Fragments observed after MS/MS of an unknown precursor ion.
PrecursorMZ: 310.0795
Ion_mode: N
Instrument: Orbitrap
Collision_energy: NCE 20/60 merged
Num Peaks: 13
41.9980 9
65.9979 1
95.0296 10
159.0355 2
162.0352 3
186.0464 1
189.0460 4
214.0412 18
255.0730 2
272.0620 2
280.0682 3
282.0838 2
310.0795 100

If [M-H]- is correct, the neutral compound is 310.0795 + 1.0073 = 311.0868 Da.
Accurate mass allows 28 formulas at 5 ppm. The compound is C17H11F2N3O (-0.8 ppm, 13 rings plus double bonds).
Assign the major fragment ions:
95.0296 C6H4F-, loss of C11H6FN3O
41.9980 CNO-, loss of C16H10F2N2; cyanate
Here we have 4-fluoro-N-[2-(4-fluorophenyl)pyrimidin-5-yl]benzamide, C17H11F2N3O, whose SMILES is O=C(Nc1cnc(-c2ccc(F)cc2)nc1)c1ccc(F)cc1.
